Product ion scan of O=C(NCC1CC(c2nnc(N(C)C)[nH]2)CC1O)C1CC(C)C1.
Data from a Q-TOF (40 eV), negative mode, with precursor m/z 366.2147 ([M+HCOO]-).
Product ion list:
112.0774 45
177.1139 22
189.1140 31
205.1089 62
206.1411 10
207.1249 28
302.1984 100
320.2094 77
Collision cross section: 192.8
